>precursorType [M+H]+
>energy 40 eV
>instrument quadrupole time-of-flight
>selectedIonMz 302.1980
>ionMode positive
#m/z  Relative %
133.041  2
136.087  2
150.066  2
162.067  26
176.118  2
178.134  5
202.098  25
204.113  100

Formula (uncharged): C16H23N5O. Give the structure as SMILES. CCC(CC#N)NC(=O)Nc1ccc(N2CCCC2)nc1C.
